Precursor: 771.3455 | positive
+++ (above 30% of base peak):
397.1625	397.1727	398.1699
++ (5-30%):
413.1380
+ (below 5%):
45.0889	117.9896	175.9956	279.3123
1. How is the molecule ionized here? [2M+Na]+
2. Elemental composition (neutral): C19H26N4O2S
3. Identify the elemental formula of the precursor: C38H52N8NaO4S2+
4. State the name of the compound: N-({1-[(2-ethyl-1,3-thiazol-4-yl)methyl]piperidin-4-yl}methyl)-2-hydroxy-4-methylpyridine-3-carboxamide
5. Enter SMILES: CCc1nc(CN2CCC(CNC(=O)c3c(C)ccnc3O)CC2)cs1
6. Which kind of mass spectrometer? Bruker timsTOF Pro 2
7. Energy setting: 20 eV
8. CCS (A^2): 252.6
